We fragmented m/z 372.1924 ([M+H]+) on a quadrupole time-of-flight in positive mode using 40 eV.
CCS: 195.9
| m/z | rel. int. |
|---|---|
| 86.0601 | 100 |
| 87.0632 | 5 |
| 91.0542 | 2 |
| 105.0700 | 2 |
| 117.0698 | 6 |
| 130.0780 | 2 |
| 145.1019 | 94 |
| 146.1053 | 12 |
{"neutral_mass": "371.1845", "formula": "C20H25N3O4", "groups": "amide; methoxy; benzene ring; morpholine", "smiles": "COCc1nc(C2COCCN2C(=O)Cc2ccc3c(c2)CCCC3)no1", "name": "1-{3-[5-(methoxymethyl)-1,2,4-oxadiazol-3-yl]morpholin-4-yl}-2-(5,6,7,8-tetrahydronaphthalen-2-yl)ethan-1-one"}
